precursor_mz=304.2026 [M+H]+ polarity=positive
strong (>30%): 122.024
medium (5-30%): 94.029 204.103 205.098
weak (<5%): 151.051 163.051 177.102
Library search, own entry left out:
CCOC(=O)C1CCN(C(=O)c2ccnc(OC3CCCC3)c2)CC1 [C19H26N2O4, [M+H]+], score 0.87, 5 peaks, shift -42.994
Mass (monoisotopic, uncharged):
303.1947
Formula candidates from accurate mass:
C10H25N9S (-0.1 ppm), C17H25N3O2 (+2.1 ppm), C15H30NO3P (-3.3 ppm), C16H30ClNO2 (-3.9 ppm), C10H22FN9O (+7.2 ppm); 10 CHNOPSFCl formulas within 10 ppm
Which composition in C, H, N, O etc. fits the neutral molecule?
C17H25N3O2
Which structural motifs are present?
amide; primary amine; pyridine; piperidine
Deduced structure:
NC1CCCN(C(=O)c2ccnc(OC3CCCCC3)c2)C1
Which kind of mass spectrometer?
Bruker timsTOF Pro 2
Energy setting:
40 eV
CCS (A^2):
189.4
